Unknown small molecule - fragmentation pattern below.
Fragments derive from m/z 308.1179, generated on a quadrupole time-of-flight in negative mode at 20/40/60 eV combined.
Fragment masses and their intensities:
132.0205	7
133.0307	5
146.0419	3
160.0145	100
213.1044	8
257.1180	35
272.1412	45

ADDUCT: [M+Cl]-
FORMULA: C15H19N3O2
SMILES: Cc1noc2ncc(NC(=O)CCC3CCCC3)cc12
